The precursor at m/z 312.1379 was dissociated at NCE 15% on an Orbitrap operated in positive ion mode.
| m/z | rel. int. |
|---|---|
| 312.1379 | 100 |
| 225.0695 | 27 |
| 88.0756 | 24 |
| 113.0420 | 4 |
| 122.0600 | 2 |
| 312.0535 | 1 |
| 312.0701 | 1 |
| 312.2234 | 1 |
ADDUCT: [M+H]+
NEUTRAL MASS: 311.1304
FORMULA: C14H21N3O3S
FRAGMENTS: 225.0695 C10H13N2O2S+; 113.0420 C6H9S+; 88.0756 C4H10NO+
NEUTRAL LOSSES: C4H9NO (morpholine) to 225.0695
GROUPS: amide, tertiary amine, thioether, morpholine
SMILES: O=C(NCC1(N2CCOCC2)CCSCC1)c1ccno1
